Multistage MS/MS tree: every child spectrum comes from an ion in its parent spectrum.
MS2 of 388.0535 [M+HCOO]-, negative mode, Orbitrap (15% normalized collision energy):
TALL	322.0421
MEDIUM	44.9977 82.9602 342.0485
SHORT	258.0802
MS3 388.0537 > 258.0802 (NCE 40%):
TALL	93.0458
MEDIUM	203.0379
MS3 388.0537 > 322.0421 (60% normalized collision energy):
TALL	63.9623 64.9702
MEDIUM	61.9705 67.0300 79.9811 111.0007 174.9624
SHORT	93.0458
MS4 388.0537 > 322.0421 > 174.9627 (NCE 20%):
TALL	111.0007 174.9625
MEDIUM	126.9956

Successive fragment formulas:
C15H16ClFN3O4S- -(CH3FO2)-> C14H13ClN3O2S- -(C8H9N3)-> C6H4ClO2S-
Formula:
C14H15ClFN3O2S
Structure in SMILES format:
O=S(=O)(c1cc(Cl)ccc1F)N1CCCC(c2ncc[nH]2)C1
